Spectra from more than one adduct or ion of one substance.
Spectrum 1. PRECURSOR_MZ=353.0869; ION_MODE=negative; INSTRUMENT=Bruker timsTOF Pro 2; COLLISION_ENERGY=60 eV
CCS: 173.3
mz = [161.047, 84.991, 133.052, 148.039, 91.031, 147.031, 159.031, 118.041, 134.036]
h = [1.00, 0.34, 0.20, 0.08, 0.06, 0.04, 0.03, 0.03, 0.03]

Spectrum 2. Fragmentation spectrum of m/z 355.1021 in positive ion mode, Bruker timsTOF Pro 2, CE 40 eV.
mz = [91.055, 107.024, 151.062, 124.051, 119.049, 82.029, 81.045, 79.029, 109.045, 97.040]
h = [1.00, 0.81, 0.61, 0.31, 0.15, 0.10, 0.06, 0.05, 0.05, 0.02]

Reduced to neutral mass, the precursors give 354.0942 from 353.0869 as [M-H]-; 354.0948 from 355.1021 as [M+H]+.
Molecular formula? C15H13F3N4O3. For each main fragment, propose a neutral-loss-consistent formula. from the [M-H]- precursor, 161.047 C7H5N4O-; 159.031 C7H3N4O-; 147.031 C6H3N4O-; 133.052 C6H5N4-; 84.991 CF3O-. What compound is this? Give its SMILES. Cc1noc2ncnc(NC(CO)c3ccccc3OC(F)(F)F)c12.
